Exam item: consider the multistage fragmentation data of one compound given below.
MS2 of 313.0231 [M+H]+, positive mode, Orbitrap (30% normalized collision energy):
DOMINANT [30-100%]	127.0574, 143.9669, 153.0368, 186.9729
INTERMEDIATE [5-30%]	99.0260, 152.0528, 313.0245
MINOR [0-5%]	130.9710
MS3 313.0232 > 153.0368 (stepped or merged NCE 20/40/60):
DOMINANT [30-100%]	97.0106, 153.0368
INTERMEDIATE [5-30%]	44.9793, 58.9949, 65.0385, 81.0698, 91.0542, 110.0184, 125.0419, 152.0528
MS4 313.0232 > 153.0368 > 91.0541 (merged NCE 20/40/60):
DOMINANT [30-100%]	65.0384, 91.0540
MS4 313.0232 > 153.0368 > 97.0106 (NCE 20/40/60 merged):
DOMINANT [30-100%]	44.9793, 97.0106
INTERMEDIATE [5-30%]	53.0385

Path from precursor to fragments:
C13H14ClN2OS2+ -(C5H5ClN2S)-> C8H9OS+ -(CH2OS)-> C7H7+
C13H14ClN2OS2+ -(C5H5ClN2S)-> C8H9OS+ -(C3H4O)-> C5H5S+
{"formula": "C13H13ClN2OS2", "smiles": "CCc1c(C(=O)NN=Cc2ccc(Cl)s2)csc1C"}
